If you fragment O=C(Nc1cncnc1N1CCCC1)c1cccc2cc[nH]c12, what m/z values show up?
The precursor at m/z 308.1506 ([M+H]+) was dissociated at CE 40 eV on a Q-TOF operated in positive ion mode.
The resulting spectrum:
        mass    intensity
     165.114          100
     144.045           29
     191.093           21
     116.050           11
     105.034            7
     123.067            4
     308.151            4
     149.046            4
CCS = 176.8
